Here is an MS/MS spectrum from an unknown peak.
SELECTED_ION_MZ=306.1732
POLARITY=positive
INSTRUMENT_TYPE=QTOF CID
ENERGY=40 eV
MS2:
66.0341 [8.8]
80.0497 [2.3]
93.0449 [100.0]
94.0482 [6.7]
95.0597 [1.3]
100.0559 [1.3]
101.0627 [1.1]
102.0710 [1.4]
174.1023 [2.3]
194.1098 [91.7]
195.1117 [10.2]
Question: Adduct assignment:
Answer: [M+H]+
Question: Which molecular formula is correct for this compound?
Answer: C15H20FN5O
Question: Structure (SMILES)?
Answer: C(c1cncnc1)N1CC(F)CC1CN(C)Cc1ccon1
